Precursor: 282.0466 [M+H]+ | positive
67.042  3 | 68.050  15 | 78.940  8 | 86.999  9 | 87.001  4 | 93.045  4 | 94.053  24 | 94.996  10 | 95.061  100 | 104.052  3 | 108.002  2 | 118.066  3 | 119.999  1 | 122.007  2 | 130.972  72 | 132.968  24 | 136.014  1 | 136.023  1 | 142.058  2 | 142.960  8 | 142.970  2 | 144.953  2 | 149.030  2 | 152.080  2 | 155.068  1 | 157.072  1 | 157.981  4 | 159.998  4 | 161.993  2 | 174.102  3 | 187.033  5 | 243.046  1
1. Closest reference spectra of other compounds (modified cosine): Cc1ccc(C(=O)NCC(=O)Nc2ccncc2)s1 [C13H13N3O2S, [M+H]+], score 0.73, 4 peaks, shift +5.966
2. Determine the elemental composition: C12H12ClN3OS
3. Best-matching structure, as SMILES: Cc1cnc(C(=O)N(C)Cc2ccc(Cl)s2)cn1
4. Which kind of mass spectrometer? Bruker timsTOF Pro 2
5. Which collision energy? 60 eV
6. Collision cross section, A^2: 164.0
